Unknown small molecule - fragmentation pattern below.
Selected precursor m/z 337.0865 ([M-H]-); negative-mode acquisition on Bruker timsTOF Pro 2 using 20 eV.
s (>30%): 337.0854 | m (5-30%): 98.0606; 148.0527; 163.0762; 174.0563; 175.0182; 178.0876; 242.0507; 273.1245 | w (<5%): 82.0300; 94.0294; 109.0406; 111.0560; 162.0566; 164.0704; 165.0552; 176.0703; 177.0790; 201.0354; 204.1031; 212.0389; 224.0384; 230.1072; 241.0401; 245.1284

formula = C15H18N2O5S
smiles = COc1cccc2c1OCC(NS(=O)(=O)Cc1nocc1C)C2
